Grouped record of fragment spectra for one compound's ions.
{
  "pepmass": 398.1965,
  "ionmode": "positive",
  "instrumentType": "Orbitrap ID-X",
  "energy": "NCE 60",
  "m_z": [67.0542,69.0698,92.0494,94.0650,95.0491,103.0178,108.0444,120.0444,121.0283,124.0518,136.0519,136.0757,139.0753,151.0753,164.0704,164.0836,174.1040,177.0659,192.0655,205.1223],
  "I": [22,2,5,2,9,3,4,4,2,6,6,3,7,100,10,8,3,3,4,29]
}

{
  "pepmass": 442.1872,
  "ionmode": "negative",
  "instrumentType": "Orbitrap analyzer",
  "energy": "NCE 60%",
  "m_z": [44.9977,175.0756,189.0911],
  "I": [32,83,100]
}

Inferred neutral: 397.1892 from 398.1965 as [M+H]+; 397.1890 from 442.1872 as [M+HCOO]-
1. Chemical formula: C23H27NO5
2. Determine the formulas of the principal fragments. from the [M+H]+ precursor, 205.1223 C13H17O2+, 164.0704 C9H10NO2+, 151.0753 C9H11O2+, 95.0491 C6H7O+, 67.0542 C5H7+
3. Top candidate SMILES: c1cc(C2(C(=O)Nc3ccc(C(=O)OCC)cc3)CCCC2)cc(OC)c1OC
